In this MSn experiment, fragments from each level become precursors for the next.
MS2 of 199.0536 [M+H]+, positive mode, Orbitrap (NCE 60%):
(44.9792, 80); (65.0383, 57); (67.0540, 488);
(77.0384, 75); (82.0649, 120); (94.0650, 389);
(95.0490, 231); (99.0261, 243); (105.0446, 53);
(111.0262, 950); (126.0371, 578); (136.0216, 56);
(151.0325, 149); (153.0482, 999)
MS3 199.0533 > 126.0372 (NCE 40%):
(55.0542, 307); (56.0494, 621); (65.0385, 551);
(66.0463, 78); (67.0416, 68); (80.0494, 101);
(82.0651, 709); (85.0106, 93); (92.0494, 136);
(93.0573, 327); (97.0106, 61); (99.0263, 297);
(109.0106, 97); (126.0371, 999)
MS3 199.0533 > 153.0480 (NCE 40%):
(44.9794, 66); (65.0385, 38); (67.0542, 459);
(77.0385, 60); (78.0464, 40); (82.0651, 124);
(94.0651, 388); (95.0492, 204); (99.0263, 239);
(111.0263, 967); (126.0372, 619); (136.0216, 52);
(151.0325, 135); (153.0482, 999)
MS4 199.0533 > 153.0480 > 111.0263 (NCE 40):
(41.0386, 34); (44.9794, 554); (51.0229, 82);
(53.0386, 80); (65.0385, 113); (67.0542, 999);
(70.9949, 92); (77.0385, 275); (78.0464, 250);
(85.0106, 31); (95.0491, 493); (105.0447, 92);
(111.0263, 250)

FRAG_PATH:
C8H11N2O2S+ -(C2H3NO2)-> C6H8NS+
C8H11N2O2S+ -(CH2O2)-> C7H9N2S+ -(CH2N2)-> C6H7S+
Proposed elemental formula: C8H10N2O2S. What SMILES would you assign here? Nc1nc2c(s1)CCCC2C(=O)O.
